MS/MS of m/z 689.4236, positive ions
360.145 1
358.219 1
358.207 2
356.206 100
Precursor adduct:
[2M+Na]+
Identify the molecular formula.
C17H27N5O2
MS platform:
Bruker timsTOF Pro 2
Collision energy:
20 eV
CCS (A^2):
256.8
